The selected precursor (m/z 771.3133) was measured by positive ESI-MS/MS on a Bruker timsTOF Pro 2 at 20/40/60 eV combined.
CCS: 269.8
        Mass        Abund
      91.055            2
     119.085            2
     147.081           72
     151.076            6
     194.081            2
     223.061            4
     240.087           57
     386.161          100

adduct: [2M+H]+
formula: C21H23NO6
smiles: CCOc1cc(C(=O)NC2CCCOc3ccccc32)ccc1OCC(=O)O
